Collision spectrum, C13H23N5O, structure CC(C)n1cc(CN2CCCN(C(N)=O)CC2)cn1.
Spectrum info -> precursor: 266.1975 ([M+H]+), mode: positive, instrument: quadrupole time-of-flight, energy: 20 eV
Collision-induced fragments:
BIG PEAKS: 123.092 | MID-SIZE PEAKS: 81.045; 223.192
